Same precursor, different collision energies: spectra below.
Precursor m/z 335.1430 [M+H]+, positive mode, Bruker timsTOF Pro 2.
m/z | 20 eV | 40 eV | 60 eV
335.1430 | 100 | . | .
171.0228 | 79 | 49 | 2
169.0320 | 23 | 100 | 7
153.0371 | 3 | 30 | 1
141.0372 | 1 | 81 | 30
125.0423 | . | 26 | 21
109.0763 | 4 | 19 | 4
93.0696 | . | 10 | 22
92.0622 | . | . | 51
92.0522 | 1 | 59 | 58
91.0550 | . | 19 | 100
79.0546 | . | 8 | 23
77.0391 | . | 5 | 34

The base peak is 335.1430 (C17H23N2O3S+) when the collision energy is low and 91.0550 (C7H7+) when it is high.
FORMULA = C17H22N2O3S
SMILES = O=S(=O)(NCc1ccccn1)c1cc(C)c(C)cc1OCCC
